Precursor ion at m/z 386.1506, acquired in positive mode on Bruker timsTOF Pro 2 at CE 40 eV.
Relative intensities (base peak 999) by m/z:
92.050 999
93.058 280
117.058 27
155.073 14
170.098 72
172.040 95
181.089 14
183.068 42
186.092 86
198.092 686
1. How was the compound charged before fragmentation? [M+H]+
2. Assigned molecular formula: C23H19N3O3
3. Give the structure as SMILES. O=C(NCc1ccc(OCc2ccccn2)cc1)c1c[nH]c(=O)c2ccccc12
